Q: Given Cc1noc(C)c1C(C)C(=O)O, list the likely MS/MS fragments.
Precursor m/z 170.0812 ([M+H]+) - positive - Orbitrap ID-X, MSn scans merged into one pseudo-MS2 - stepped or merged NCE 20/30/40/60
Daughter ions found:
170.0811 100
43.0177 38
100.0754 17
124.0755 12
58.0649 8
110.0599 7
82.0648 7
